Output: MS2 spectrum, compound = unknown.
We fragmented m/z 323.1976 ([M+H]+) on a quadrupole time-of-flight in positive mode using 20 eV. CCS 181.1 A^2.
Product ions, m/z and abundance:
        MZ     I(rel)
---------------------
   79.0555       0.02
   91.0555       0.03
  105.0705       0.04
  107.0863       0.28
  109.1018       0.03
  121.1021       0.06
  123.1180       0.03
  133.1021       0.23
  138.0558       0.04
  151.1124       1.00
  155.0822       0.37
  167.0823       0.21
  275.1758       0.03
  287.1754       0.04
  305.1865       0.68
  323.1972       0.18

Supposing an [M+H]+ ion, M works out to 323.1976 - 1.0073 = 322.1903 Da.
At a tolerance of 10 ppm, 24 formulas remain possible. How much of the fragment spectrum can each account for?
C10H26N8O2S +1.2 ppm, 82%
C17H26N2O4 +3.3 ppm, 99%
C15H23FN6O -4.4 ppm, 77%
C11H27N6O3P +6.5 ppm, 82%
C10H23FN8O3 +8.1 ppm, 82%
Fragments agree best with C17H26N2O4, which has 6 rings plus double bonds and a +3.3 ppm error.
Fragment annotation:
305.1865 C17H25N2O3+, loss of water (H2O)
155.0822 C7H11N2O2+, loss of C10H16O2
151.1124 C10H15O+, loss of C7H12N2O3
133.1021 C10H13+, loss of C7H14N2O4
107.0863 C8H11+, loss of C9H16N2O4
In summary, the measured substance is CC(C)c1cc(C(=O)NCC2CCC3(CCOCC3)C2O)no1, of composition C17H26N2O4.
